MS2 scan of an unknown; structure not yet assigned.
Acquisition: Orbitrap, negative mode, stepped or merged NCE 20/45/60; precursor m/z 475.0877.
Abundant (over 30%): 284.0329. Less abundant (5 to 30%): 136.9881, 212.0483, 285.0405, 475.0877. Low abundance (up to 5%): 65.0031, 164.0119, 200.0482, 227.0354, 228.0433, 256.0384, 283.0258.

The [M-H]- assignment implies a neutral mass of 475.0877 + 1.0073 = 476.0950 Da.
235 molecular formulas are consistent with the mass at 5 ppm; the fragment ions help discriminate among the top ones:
C22H19F2N2O6P +0.2 ppm, 100%
C16H13FN10O7 -0.6 ppm, 100%
C22H20O12 -1.0 ppm, 100%
Equal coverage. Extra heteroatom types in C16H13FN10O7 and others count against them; C22H20O12 stands (-1.0 ppm, RDBE 13).
Subformula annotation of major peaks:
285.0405 C15H9O6-, loss of C7H10O6
284.0329 C15H8O6-, loss of C7H11O6
283.0258 C15H7O6-, loss of C7H12O6
136.9881 C6HO4-, loss of C16H18O8
Name: Scutellarin methylester; Formula: C22H20O12; SMILES: C1(O)C(Oc2cc3oc(-c4ccc(O)cc4)cc(=O)c3c(O)c2O)OC(C(=O)OC)C(O)C1O
Which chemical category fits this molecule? Flavonoids
